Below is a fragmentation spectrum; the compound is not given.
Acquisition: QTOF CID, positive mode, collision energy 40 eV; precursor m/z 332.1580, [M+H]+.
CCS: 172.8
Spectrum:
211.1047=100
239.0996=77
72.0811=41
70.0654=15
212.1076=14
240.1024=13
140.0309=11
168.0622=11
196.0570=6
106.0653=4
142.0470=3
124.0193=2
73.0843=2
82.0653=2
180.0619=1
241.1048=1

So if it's [M+H]+, the molecule itself is 332.1580 - 1.0073 = 331.1507 Da.
Of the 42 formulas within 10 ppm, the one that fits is C18H19F2N3O (+3.3 ppm, RDBE 10).
Proposed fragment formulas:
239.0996 C12H13F2N2O+, loss of C6H7N
211.1047 C11H13F2N2+, loss of C7H7NO
140.0309 C7H4F2N+, loss of C11H16N2O
72.0811 C4H10N+, loss of C14H10F2N2O
70.0654 C4H8N+, loss of C14H12F2N2O; pyrrolinium (proline/pyrrolidine immonium)
Fragment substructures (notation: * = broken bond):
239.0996 *CN(C)C1CCN(c2c(F)cccc2F)C1=O
140.0309 *CN(*)c1c(F)cccc1F
Annotation: CN(CCc1ccccn1)C1CCN(c2c(F)cccc2F)C1=O, C18H19F2N3O
